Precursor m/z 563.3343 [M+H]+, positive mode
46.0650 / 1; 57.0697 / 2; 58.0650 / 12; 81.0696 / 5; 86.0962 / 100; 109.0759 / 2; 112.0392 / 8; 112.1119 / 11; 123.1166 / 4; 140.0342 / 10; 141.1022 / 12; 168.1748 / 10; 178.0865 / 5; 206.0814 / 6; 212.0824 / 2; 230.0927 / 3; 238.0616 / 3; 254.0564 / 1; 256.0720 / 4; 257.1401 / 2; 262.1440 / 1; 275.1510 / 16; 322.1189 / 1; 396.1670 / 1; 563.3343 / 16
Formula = C31H42N6O4
Smiles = CCN1C(C)(C)CC(Oc2ccc(C(=O)Nc3ccc(NC(=O)Nc4cc(C(C)(C)C)on4)cc3)nc2)CC1(C)C
Instrument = Orbitrap ID-X
Collision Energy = merged NCE 20/45/60
